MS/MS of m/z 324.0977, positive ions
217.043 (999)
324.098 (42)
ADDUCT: [M+H]+
FORMULA: C15H15F2N3OS
FRAGMENTS: 217.043 C11H9N2OS+
SMILES: Cc1csc(-c2ccc(NC(=O)N3CCC(F)(F)C3)cc2)n1
NAME: 3,3-difluoro-N-[4-(4-methyl-1,3-thiazol-2-yl)phenyl]pyrrolidine-1-carboxamide
INSTRUMENT: Orbitrap ID-X
COLLISION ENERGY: NCE 30%
